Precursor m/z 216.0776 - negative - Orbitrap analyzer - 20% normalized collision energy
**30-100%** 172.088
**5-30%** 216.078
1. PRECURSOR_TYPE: [M-H]-
2. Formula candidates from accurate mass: C11H11N3O2 (-1.2 ppm), C6H12ClN7 (+2.8 ppm), C6H11F4N3O (+4.8 ppm); 4 CHNOPSFCl formulas within 5 ppm
3. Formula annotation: C11H11N3O2
4. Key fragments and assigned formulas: 172.088 C10H10N3-
5. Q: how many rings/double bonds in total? 8
6. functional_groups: carboxylic acid; pyridine; pyrazole
7. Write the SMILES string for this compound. Cn1ncc2c(C(=O)O)cc(C3CC3)nc21
8. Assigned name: 6-cyclopropyl-1-methyl-1H-pyrazolo[3,4-b]pyridine-4-carboxylic acid
